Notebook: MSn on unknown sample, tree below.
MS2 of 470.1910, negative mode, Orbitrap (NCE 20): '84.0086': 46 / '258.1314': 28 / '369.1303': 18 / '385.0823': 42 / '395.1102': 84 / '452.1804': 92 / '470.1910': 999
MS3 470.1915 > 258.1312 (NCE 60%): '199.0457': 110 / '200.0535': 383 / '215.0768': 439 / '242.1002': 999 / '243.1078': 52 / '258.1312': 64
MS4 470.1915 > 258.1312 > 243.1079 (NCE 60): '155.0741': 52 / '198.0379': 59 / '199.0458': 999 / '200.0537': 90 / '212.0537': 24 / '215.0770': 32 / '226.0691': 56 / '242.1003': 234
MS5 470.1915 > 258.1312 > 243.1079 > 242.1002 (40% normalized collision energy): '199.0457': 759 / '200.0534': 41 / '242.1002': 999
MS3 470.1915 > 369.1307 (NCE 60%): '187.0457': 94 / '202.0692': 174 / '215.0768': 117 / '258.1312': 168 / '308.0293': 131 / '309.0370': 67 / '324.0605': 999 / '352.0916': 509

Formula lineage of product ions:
C27H33ClNO2S- -(C11H13ClO2)-> C16H20NS- -(CH3)-> C15H17NS- -(H)-> C15H16NS-
{"adduct": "[M-H]-", "formula": "C27H34ClNO2S", "smiles": "c1cc(Cl)ccc1Cn1c(CC(C)(C)C(=O)O)c(SC(C)(C)C)c2cc(C(C)C)ccc21"}
